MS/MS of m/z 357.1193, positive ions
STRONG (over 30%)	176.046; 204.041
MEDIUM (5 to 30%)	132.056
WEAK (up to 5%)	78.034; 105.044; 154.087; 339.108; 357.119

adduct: [M+H]+
candidate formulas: C17H16N4O5 (-0.1 ppm), C10H21F5N4S2 (-2.1 ppm), C15H27ClFO2PS (-6.1 ppm), C10H21N4O8P (+6.5 ppm), C19H18FN2O2P (+8.5 ppm); 103 CHNOPSFCl formulas within 10 ppm
formula: C17H16N4O5
name: N-(3,5-dimethoxyphenyl)-2-[5-oxo-3-(pyridin-2-yl)-4,5-dihydro-1,2,4-oxadiazol-4-yl]acetamide
smiles: COc1cc(NC(=O)Cn2c(-c3ccccn3)noc2=O)cc(OC)c1
instrument: Bruker timsTOF Pro 2
collision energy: 20 eV
ccs: 188.1
